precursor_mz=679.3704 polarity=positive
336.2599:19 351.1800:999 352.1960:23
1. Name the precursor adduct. [2M+Na]+
2. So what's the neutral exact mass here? 328.1899
3. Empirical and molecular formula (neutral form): C18H24N4O2
4. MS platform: Bruker timsTOF Pro 2
5. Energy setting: 40 eV
6. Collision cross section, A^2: 247.9
